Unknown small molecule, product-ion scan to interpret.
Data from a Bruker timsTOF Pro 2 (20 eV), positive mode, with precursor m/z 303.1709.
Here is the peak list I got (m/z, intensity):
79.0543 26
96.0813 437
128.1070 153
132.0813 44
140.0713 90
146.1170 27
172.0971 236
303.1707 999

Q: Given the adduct [M+H-NH3]+, what is the neutral mass? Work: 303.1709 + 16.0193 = 319.1902 Da.
Entry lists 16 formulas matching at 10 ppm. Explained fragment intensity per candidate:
C10H25N9OS -0.3 ppm, 100%
C14H26FN3O4 -1.8 ppm, 96%
C17H25N3O3 +1.8 ppm, 100%
C11H26N7O2P +5.1 ppm, 100%
C10H22FN9O2 +6.7 ppm, 100%
Tie-break: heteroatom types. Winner C17H25N3O3 (+1.8 ppm, RDBE 7); runner-up C10H25N9OS needs more element kinds.
The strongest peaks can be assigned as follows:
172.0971 C8H14NO3+, loss of C9H9N
140.0713 C7H10NO2+, loss of C10H13NO
132.0813 C9H10N+, loss of C8H13NO3
128.1070 C7H14NO+, loss of C10H9NO2
96.0813 C6H10N+, loss of C11H13NO3
Annotated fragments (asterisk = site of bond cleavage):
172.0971 *C(=O)N1CCC(O)(COC)CC1
140.0713 *CC1(O)CCN(C(*)=O)CC1
132.0813 *C1Cc2ccccc2C1N
128.1070 *N1CCC(*)(COC)CC1
Spectrum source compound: COCC1(O)CCN(C(=O)NC2Cc3ccccc3C2N)CC1, C17H25N3O3.
